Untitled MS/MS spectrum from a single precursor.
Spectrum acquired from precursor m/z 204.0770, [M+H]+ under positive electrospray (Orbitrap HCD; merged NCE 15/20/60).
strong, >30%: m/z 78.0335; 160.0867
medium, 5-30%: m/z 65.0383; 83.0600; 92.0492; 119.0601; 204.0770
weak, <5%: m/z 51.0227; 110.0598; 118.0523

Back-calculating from [M+H]+, 204.0770 - 1.0073 yields a neutral mass of 203.0697 Da.
Mass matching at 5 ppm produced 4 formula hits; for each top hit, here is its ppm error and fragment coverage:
C10H9N3O2 +1.2 ppm, 100%
C5H12F3N3S -3.3 ppm, 0%
C7H13ClF3N +4.2 ppm, 0%
C7H10FN3O3 -4.4 ppm, 44%
m/z 160.0867 fits C10H9N3O2 (as C9H10N3+) and rules out C7H10FN3O3.
Going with C10H9N3O2 here - most fragments fit it, +1.2 ppm off, RDBE 8.
Annotated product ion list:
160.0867 C9H10N3+, loss of carbon dioxide (CO2)
83.0600 C4H7N2+, loss of C6H3NO2
78.0335 C5H4N+, loss of C5H6N2O2
It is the C10H9N3O2 compound drawn as Cc1nccn1-c1ccnc(C(=O)O)c1.
